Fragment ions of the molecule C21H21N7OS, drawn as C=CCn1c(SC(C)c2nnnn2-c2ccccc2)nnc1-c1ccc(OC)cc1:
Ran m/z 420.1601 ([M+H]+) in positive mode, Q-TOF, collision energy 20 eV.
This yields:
134.0604 ... 5; 145.0764 ... 85; 175.0870 ... 13; 207.0462 ... 3;
234.0691 ... 2; 248.0856 ... 100; 250.0835 ... 6; 274.1014 ... 30;
276.1003 ... 2; 301.1115 ... 3; 420.1609 ... 58
